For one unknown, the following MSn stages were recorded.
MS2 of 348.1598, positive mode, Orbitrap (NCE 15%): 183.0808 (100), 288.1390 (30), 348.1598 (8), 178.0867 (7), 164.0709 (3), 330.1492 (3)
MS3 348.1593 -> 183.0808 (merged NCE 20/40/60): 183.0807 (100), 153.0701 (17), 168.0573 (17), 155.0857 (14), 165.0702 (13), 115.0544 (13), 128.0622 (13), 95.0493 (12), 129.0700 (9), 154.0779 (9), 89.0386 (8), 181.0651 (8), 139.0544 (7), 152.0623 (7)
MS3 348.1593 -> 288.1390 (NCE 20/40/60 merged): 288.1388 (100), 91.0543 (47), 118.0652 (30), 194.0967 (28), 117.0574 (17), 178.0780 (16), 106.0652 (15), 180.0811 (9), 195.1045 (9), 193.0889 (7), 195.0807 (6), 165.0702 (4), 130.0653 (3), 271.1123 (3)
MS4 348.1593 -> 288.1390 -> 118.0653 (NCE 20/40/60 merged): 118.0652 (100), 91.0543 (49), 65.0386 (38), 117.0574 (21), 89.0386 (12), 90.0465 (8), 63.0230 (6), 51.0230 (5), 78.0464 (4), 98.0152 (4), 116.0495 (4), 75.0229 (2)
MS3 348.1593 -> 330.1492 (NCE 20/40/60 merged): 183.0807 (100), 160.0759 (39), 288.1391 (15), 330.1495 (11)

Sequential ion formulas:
C22H22NO3+ -(C9H11NO2)-> C13H11O+
C22H22NO3+ -(C2H4O2)-> C20H18NO+ -(C12H10O)-> C8H8N+
C22H22NO3+ -(H2O)-> C22H20NO2+
1. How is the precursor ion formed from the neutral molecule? [M+H]+
2. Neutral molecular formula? C22H21NO3
3. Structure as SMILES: O=C(O)CCc1ccc(NCc2cccc(Oc3ccccc3)c2)cc1
